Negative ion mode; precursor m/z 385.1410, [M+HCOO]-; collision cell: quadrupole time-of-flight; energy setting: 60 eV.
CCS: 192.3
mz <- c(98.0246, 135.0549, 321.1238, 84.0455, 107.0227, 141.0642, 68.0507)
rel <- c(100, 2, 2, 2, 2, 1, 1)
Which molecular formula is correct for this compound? C19H20N2O4. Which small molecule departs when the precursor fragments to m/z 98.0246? C16H17NO4. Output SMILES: O=C(Cc1coc2cc3c(cc12)CCC3)NCCN1C(=O)CCC1=O.
